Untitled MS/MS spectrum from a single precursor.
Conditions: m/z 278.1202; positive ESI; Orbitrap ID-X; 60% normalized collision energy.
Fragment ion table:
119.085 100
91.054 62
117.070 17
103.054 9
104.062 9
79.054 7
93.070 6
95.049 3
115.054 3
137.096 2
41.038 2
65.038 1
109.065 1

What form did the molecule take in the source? [M+H]+. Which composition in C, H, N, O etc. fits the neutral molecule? C15H19NO2S. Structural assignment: Cc1cc(C)c(S(=O)(=O)n2cc(C)cc2C)c(C)c1.
